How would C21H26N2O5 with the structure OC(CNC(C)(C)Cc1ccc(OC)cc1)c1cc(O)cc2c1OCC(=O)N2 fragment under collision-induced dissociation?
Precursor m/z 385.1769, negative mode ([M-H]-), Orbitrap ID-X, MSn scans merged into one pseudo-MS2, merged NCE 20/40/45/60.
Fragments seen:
385.176 100
151.027 89
206.045 57
343.165 43
192.029 37
150.056 26
123.032 25
164.035 21
152.035 21
178.050 19
124.040 14
249.077 14
122.024 13
136.040 13
148.040 13
190.050 12
108.021 11
175.027 11
134.024 9
133.017 9
